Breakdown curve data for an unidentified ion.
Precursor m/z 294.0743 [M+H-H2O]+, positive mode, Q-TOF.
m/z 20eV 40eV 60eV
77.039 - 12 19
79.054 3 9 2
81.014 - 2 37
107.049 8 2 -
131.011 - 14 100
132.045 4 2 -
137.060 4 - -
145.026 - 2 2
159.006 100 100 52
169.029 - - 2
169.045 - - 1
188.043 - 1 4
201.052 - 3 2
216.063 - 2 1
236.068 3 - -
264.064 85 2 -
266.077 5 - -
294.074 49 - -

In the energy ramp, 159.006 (C7H2F3O+) starts as the base peak and 131.011 (C6H2F3+) ends as it.
Elemental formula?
C15H12F3NO3
Proposed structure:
COc1ccc(NC(=O)c2c(F)ccc(F)c2F)cc1CO
